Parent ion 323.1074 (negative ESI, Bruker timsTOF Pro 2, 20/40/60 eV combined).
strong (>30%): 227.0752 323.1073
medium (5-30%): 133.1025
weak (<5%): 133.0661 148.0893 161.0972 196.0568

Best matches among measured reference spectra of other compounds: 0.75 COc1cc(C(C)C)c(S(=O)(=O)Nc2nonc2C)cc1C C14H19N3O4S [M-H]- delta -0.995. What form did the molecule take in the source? [M-H]-. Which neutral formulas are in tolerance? C15H20N2O4S (+0.9 ppm), C11H20N2O9 (-6.8 ppm), C12H24N2O4S2 (-9.5 ppm); 60 CHNOPSFCl formulas within 10 ppm. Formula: C15H20N2O4S. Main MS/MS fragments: 227.0752 C11H15O3S-; 148.0893 C10H12O-; 133.1025 C10H13-. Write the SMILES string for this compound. COc1cc(C(C)C)c(S(=O)(=O)Nc2nocc2C)cc1C.
